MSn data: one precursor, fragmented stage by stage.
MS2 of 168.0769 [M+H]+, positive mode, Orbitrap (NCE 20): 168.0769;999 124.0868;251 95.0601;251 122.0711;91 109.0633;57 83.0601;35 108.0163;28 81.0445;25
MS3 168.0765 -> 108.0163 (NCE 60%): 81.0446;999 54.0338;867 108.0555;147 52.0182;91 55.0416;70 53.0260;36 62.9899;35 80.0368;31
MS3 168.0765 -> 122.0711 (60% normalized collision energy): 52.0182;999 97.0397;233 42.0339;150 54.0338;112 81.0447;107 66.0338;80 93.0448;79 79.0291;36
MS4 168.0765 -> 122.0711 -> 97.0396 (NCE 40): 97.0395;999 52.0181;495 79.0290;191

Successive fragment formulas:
C7H10N3O2+ -(CH2O2)-> C6H8N3+
What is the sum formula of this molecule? C7H9N3O2. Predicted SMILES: CN(CC(=O)O)c1cnccn1.
